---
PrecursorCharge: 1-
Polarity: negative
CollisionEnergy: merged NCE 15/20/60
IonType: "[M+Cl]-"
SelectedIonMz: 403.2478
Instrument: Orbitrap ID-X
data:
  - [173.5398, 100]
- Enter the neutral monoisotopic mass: 368.2787
- From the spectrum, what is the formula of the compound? C19H36N4O3
- What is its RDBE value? 4
